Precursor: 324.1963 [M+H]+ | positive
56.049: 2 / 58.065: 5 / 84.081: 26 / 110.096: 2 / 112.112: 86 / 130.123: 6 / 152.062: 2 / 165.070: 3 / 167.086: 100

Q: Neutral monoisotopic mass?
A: 323.1885
Q: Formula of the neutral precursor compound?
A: C21H25NO2
Q: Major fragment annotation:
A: 167.086 C13H11+, 130.123 C7H16NO+, 112.112 C7H14N+, 84.081 C5H10N+, 58.065 C3H8N+
Q: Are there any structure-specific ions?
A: 84.081 = tetrahydropyridinium (piperidine type)
Q: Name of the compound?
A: piperidolate
Q: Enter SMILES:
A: CCN1CCCC(OC(=O)C(c2ccccc2)c2ccccc2)C1
Q: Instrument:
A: Orbitrap ID-X
Q: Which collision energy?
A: NCE 45%
